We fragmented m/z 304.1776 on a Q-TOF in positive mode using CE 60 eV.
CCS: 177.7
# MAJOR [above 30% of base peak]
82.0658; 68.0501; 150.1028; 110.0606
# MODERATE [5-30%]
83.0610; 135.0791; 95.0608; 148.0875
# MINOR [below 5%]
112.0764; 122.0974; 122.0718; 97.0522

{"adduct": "[M+H]+", "fragments": "150.1028 C8H12N3+; 148.0875 C8H10N3+; 112.0764 C6H10NO+; 110.0606 C6H8NO+; 95.0608 C5H7N2+; 83.0610 C4H7N2+; 82.0658 C5H8N+; 68.0501 C4H6N+", "formula": "C15H21N5O2", "rdbe": "8", "name": "2-ethyl-N-{2-ethyl-5H,6H,7H,8H-[1,2,4]triazolo[1,5-a]pyridin-8-yl}-4-methyl-1,3-oxazole-5-carboxamide", "smiles": "n1c(CC)oc(C(=O)NC2CCCn3nc(CC)nc32)c1C"}
